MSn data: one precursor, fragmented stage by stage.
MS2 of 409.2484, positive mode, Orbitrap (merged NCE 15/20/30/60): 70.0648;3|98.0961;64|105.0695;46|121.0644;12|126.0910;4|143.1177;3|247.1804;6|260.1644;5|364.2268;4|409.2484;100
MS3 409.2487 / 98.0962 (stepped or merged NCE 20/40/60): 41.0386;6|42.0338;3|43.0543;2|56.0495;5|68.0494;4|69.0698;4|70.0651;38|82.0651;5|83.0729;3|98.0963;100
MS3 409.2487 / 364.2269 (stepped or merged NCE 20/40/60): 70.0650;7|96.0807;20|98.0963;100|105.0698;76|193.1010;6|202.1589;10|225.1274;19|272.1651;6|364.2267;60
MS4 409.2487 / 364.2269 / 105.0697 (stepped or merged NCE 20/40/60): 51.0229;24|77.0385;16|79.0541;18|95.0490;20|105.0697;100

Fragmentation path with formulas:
C25H33N2O3+, minus C19H21NO3 gives C6H12N+
C25H33N2O3+, minus CH3NO gives C24H30NO2+, minus C16H21NO2 gives C8H9+
Q: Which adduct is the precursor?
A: [M+H]+
Q: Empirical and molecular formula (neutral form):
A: C25H32N2O3
Q: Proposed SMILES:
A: COc1ccc(CCC(=O)N2CCCC(C)(C(=O)NCc3ccccc3C)C2)cc1
Q: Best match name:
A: 1-[3-(4-METHOXYPHENYL)PROPANOYL]-3-METHYL-N-[(2-METHYLPHENYL)METHYL]PIPERIDINE-3-CARBOXAMIDE
